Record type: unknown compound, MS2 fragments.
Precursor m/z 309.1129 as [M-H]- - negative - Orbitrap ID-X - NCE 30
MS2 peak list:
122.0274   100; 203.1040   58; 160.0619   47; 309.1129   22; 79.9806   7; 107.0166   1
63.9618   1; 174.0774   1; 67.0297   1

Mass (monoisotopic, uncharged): 310.1212. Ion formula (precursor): C12H17N6O2S-. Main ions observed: 203.1040 C9H11N6-, 160.0619 C7H6N5-, 122.0274 C3H8NO2S-. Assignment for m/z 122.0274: C3H8NO2S-. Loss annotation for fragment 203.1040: C3H6O2S. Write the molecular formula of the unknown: C12H18N6O2S. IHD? 7. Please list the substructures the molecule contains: sulfonamide, pyrazole. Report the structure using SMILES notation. CCCS(=O)(=O)NCCNc1ccc(-n2cccn2)nn1.
